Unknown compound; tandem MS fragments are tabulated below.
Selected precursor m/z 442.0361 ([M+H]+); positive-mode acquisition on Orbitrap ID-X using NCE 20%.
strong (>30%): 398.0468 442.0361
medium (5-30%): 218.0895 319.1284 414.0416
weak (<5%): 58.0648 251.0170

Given [M+H]+, one obtains M = 442.0361 - 1.0073 = 441.0288 Da.
Elemental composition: C18H15BrF3N3O2, -2.6 ppm, RDBE 11.
Subformula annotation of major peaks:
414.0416 C17H16BrF3N3O+, loss of carbon monoxide (CO)
398.0468 C17H16BrF3N3+, loss of CO2
319.1284 C17H16F3N3+, loss of CBrO2
218.0895 C9H11F3N3+, loss of C9H5BrO2
Annotation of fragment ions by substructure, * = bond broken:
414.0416 *CN(CCN(*)c1ccnc(C(F)(F)F)c1)C(=O)Cc1ccccc1Br
Structure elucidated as O=C(Cc1ccccc1Br)N1CCN(c2ccnc(C(F)(F)F)c2)C(=O)C1; its formula is C18H15BrF3N3O2.
